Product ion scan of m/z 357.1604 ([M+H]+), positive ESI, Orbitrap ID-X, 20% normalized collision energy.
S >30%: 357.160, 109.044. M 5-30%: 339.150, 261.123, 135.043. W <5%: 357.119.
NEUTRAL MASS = 356.1536
CANDIDATE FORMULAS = C13H29N2O5PS (-1.0 ppm), C20H21FN2O3 (-1.4 ppm), C11H23F2N6O3P (-1.7 ppm), C15H24F4N2OS (-4.0 ppm); 36 CHNOPSFCl formulas within 5 ppm
FORMULA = C20H21FN2O3
FRAGMENTS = 339.150 C20H20FN2O2+, 261.123 C14H17N2O3+, 109.044 C7H6F+
SMILES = O=C(COc1ccccc1)NCC1CC(=O)N(Cc2ccc(F)cc2)C1
